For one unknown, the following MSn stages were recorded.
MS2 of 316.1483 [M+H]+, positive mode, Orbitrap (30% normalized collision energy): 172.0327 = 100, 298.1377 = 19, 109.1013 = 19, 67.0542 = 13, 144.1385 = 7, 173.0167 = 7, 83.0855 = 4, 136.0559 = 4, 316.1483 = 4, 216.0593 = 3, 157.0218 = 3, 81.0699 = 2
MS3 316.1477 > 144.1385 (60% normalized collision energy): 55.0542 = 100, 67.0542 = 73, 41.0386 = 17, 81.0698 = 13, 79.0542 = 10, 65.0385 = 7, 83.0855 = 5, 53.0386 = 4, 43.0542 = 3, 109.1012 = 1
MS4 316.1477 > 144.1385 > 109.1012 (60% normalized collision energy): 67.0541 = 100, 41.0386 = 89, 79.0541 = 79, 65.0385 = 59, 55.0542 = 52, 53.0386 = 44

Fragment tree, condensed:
C16H24ClFNO2+ -(C8H6ClFO)-> C8H18NO+ -(H5NO)-> C8H13+
Question: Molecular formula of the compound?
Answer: C16H23ClFNO2
Question: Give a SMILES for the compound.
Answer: OCC(NCC(O)c1ccc(F)cc1Cl)C1CCCCC1
Question: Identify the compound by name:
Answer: 2-{[2-(2-chloro-4-fluorophenyl)-2-hydroxyethyl]amino}-2-cyclohexylethan-1-ol
